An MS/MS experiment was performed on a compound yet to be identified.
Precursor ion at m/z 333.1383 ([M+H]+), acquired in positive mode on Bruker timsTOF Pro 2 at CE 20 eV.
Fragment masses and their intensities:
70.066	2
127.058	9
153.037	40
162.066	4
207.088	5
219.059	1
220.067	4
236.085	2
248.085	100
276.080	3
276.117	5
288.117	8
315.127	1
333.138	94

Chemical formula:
C16H20N4O2S
Suggested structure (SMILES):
C(C)c1sc(C(=O)Nc2cnn(CC(=O)NC3CC3)c2)cc1C
